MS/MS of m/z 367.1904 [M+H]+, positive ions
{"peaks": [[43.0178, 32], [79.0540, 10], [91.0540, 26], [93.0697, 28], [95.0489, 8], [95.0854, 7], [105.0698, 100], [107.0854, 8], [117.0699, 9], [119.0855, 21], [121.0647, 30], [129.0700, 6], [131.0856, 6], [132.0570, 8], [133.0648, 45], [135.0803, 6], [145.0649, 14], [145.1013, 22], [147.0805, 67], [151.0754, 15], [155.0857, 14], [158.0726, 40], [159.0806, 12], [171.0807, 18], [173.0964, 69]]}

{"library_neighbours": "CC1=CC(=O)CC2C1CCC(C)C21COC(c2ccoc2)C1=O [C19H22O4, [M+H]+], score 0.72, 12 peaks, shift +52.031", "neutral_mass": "366.1831", "formula": "C23H26O4", "class": "Lipids and lipid-like molecules > Steroids and steroid derivatives > Pregnane steroids", "smiles": "CC(=O)OCC(=O)C1=CCC2C3CCC4=CC(=O)C=CC4(C)C3=CCC12C", "instrument": "Orbitrap ID-X", "collision_energy": "60% (normalized)"}
